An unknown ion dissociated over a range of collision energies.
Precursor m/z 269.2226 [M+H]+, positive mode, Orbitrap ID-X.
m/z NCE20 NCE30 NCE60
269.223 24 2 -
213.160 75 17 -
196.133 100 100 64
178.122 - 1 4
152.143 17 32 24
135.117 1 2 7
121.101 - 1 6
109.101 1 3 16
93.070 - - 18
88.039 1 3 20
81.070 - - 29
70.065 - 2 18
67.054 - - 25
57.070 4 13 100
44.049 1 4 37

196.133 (C11H18NO2+) is most intense at low collision energy but is overtaken by 57.070 (C4H9+) at high collision energy.
FORMULA: C15H28N2O2
SMILES: CC(C)(C)OC(=O)N1CCC2(CCC(N)CC2)CC1
